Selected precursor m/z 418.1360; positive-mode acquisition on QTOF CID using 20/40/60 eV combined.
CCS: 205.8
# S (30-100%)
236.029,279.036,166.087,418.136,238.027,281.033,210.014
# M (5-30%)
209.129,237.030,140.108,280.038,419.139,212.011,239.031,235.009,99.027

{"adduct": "[M+H]+", "formula": "C21H24ClN3O2S", "name": "1-{1-[2-(4-chlorophenyl)-4-methyl-1,3-thiazol-5-yl]ethyl}-3-[(oxolan-2-yl)methyl]-3-(prop-2-yn-1-yl)urea", "smiles": "C#CCN(CC1CCCO1)C(=O)NC(C)c1sc(-c2ccc(Cl)cc2)nc1C"}
